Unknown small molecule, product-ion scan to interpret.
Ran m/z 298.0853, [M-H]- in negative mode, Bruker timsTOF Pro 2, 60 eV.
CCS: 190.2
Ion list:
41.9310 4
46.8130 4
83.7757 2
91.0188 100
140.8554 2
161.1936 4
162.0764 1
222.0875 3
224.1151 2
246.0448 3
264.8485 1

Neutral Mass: 299.0924
Precursor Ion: C14H17ClNO4-
Fragments: 91.0188 C6H3O-
Formula: C14H18ClNO4
Rdbe: 6
Groups: amide, phenol, alcohol, benzene ring, aryl chloride
Smiles: CCOC1CC(O)(CNC(=O)c2ccc(Cl)c(O)c2)C1
